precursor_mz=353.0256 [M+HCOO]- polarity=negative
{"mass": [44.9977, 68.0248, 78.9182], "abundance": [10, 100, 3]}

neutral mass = 308.0273
formula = C12H13BrN4O
smiles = CC(CNC(=O)c1cccc(Br)c1)n1cncn1
instrument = Orbitrap ID-X
collision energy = NCE 60%
